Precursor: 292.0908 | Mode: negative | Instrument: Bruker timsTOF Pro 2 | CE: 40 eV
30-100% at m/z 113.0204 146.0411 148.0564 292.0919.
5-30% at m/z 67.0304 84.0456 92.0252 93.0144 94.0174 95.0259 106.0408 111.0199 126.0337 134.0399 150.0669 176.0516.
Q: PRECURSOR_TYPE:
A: [M-H]-
Q: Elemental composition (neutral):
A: C14H13F2N3O2
Q: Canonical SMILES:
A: O=C(c1cn[nH]c1)N1CCOC(c2ccc(F)cc2F)C1
